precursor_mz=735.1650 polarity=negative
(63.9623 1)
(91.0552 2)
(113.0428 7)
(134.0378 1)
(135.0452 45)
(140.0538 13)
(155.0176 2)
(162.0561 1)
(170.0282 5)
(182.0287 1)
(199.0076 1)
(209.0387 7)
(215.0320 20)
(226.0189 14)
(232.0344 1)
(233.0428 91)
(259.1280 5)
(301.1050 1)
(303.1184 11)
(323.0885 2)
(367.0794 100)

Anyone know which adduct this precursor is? [2M-H]-. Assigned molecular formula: C16H20N2O4S2. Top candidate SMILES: c1cc(CS(=O)(=O)NCc2nc(C(C)(C)C)cs2)ccc1C(=O)O. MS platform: Bruker timsTOF Pro 2. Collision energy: 60 eV. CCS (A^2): 260.5.
